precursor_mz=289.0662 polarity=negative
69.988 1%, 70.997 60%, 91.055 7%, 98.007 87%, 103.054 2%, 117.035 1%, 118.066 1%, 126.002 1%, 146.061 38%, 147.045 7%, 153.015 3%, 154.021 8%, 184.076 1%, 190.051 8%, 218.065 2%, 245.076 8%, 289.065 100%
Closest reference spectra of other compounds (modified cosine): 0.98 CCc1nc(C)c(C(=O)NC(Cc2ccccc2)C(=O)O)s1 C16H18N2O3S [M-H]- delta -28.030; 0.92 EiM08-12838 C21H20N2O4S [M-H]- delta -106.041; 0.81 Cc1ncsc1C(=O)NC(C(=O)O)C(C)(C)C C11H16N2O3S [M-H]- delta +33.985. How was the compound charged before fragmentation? [M-H]-. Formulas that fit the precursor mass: C14H14N2O3S (+3.3 ppm), C11H18ClF3OS (+5.4 ppm), C8H15N6O2PS (+6.9 ppm); 54 CHNOPSFCl formulas within 10 ppm. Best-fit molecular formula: C14H14N2O3S. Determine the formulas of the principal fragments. 245.076 C13H13N2OS-, 146.061 C9H8NO-, 98.007 C4H4NS-. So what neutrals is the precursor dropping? CO2 (carbon dioxide) to 245.076. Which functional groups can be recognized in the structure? carboxylic acid, amide, benzene ring, thiazole. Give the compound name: (2S)-2-[(4-methyl-1,3-thiazol-5-yl)formamido]-3-phenylpropanoic acid. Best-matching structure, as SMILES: Cc1ncsc1C(=O)NC(Cc1ccccc1)C(=O)O. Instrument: Bruker timsTOF Pro 2. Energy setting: 20/40/60 eV combined.
